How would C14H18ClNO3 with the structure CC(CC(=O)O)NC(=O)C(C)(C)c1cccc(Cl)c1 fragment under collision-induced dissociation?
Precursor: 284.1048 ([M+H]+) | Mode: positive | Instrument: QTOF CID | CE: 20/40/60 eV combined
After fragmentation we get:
strong (>30%): 125.0159 [C7H6Cl+] 153.0471 [C9H10Cl+]
medium (5-30%): 224.0844 [C12H15ClNO+] 266.0951 [C14H17ClNO2+]
weak (<5%): 89.0388 98.9996 104.0706 [C4H10NO2+] 198.0690 [C10H13ClNO+] 284.1040 [C14H19ClNO3+]
Collision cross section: 163.2
